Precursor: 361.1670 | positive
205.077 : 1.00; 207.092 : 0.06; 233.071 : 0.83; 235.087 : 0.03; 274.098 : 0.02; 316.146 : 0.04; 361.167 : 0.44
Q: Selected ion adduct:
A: [M+H]+
Q: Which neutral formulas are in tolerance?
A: C11H29N4O5PS (+0.3 ppm), C15H30F2O3S2 (-2.0 ppm), C21H20N4O2 (+3.0 ppm), C12H28N2O8S (+8.6 ppm); 76 CHNOPSFCl formulas within 10 ppm
Q: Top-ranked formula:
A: C21H20N4O2
Q: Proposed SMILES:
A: NC(=O)C1CCN(C(=O)c2cc(-c3ccncc3)nc3ccccc23)CC1
Q: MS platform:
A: Bruker timsTOF Pro 2
Q: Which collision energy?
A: 40 eV
Q: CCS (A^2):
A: 190.8
